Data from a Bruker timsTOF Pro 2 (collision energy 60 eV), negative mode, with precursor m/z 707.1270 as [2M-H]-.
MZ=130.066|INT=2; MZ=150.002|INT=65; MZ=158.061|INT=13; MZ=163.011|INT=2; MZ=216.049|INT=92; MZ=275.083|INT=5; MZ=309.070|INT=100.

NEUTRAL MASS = 354.0674
FORMULA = C18H14N2O4S
SMILES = O=C(O)C1Cc2ccccc2CN1C(=O)c1cnc(-c2ccco2)s1
NAME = 2-[2-(furan-2-yl)-1,3-thiazole-5-carbonyl]-1,2,3,4-tetrahydroisoquinoline-3-carboxylic acid
